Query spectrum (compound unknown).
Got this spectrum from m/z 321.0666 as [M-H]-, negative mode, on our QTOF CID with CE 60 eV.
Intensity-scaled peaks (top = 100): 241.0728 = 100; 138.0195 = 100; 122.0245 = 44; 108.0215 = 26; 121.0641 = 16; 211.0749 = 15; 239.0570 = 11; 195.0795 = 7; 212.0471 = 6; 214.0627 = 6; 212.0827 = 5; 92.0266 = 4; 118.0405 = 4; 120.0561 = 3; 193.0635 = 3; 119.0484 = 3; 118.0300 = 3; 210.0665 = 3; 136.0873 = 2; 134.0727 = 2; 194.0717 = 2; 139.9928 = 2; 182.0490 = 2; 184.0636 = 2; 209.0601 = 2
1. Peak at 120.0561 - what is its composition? C6H6N3-
2. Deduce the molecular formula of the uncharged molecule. C13H14N4O4S
3. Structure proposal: CN(C)c1ccc(NS(=O)(=O)c2ccc([N+](=O)[O-])cc2)cn1
